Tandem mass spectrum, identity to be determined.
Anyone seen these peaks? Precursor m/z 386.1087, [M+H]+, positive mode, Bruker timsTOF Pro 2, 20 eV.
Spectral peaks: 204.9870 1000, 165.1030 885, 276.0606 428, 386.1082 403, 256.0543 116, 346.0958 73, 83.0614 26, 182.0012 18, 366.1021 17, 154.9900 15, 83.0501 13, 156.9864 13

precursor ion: C17H19ClF2N3O3+
formula: C17H18ClF2N3O3
smiles: CC(C)C(NC(=O)c1cc(Cl)ccc1OC(F)F)c1nc(C2CC2)no1
